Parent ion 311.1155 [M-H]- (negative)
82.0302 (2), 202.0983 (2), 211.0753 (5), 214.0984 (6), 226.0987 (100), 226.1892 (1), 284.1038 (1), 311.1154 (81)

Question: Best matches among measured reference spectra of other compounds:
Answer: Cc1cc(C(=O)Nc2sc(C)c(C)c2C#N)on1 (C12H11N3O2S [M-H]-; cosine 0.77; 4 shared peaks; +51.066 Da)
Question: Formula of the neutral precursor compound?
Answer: C16H16N4O3
Question: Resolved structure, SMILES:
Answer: COc1cccc(-c2cc(NC(=O)c3cc(C)no3)n(C)n2)c1
Question: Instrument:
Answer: Bruker timsTOF Pro 2
Question: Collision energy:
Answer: 20 eV
Question: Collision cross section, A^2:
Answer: 183.1
